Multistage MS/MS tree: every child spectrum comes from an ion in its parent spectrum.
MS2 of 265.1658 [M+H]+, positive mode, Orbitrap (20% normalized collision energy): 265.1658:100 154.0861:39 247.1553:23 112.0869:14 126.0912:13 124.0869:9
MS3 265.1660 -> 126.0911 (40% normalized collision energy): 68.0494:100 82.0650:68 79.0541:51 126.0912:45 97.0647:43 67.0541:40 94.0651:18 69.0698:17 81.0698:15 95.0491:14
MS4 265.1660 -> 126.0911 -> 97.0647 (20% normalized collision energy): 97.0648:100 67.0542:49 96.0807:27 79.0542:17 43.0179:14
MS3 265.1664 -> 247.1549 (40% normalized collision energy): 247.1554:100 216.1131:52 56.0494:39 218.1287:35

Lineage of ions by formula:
C13H21N4O2+ -(C6H9N3O)-> C7H12NO+ -(CH3N)-> C6H9O+
C13H21N4O2+ -(H2O)-> C13H19N4O+
Q: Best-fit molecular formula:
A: C13H20N4O2
Q: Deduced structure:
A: C12CCOCC1(C(=O)Nc1cnn(C)c1C)CNC2
